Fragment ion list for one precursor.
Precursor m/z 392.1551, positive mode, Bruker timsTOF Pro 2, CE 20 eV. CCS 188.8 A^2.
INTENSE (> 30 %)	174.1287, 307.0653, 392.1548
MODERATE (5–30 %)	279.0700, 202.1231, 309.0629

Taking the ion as [M+H]+, the neutral mass is 392.1551 - 1.0073 = 391.1478 Da.
112 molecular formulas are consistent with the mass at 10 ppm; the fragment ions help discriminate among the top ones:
C16H16F3N9 -0.6 ppm, 97%
C21H21N5OS +2.9 ppm, 97%
C17H21N5O6 -3.5 ppm, 97%
Equally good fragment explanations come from C21H21N5OS and C16H16F3N9. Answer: C21H21N5OS, with +2.9 ppm error and RDBE 14.
Assigned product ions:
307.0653 C16H11N4OS+, loss of piperidine (C5H11N)
279.0700 C15H11N4S+, loss of C6H11NO
202.1231 C13H16NO+, loss of C8H6N4S
174.1287 C12H16N+, loss of C9H6N4OS
Possible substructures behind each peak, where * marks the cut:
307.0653 *C(=O)C(Sc1nnc2[nH]c3ccccc3n12)c1ccccc1
279.0700 *C(Sc1nnc2[nH]c3ccccc3n12)c1ccccc1
202.1231 *C(C(=O)N1CCCCC1)c1ccccc1
Match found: C21H21N5OS / O=C(C(Sc1nnc2[nH]c3ccccc3n12)c1ccccc1)N1CCCCC1
